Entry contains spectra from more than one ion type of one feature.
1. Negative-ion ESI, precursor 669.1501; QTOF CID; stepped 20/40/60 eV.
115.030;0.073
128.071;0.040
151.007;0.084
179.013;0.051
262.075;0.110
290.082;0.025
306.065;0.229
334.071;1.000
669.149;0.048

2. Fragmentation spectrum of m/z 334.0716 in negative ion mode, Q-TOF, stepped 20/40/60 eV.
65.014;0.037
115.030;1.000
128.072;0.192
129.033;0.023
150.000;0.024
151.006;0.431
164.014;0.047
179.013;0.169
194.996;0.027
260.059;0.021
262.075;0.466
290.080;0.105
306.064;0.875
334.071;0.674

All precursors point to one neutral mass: 335.0787 from 669.1501 as [2M-H]-; 335.0789 from 334.0716 as [M-H]-.
1. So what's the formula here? C14H14ClN5O3
2. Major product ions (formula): from the [2M-H]- precursor, 334.071 C14H13ClN5O3-; 179.013 C7H4ClN4-; 128.071 C6H10NO2-
3. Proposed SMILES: O=C(c1ccc(-n2cnnn2)cc1Cl)N1CCCC(C(=O)O)C1
